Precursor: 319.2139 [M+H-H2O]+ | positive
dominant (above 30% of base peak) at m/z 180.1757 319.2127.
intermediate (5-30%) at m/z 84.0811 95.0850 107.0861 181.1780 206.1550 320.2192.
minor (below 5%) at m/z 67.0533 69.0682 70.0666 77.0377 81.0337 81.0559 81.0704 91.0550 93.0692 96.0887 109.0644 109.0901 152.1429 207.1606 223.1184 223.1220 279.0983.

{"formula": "C17H28N4O3", "fragments": "206.1550 C13H20NO+; 180.1757 C12H22N+; 107.0861 C8H11+; 95.0850 C7H11+; 84.0811 C5H10N+", "diagnostic_ions": "84.0811 = tetrahydropyridinium (piperidine type)", "smiles": "Cc1nonc1CNC(=O)N1CCCCC1C1CC(C)CCC1O", "instrument": "Bruker timsTOF Pro 2", "collision_energy": "20/40/60 eV combined", "ccs": "176.9"}
